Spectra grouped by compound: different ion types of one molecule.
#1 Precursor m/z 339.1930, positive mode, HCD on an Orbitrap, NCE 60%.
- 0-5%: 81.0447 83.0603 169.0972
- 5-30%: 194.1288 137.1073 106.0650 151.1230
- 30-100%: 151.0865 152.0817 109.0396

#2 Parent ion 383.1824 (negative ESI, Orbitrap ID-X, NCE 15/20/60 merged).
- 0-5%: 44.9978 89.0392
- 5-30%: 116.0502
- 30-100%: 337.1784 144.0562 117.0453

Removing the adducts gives 338.1857 from 339.1930 as [M+H]+, 338.1842 from 383.1824 as [M+HCOO]-.
FORMULA: C18H22N6O
FRAGMENTS: from the [M+HCOO]- precursor, 337.1784 C18H21N6O-, 144.0562 C8H6N3-, 117.0453 C7H5N2-
SMILES: n1nn(CCNC(=O)c2cc(C(C)C)nn2C)cc1-c1ccccc1
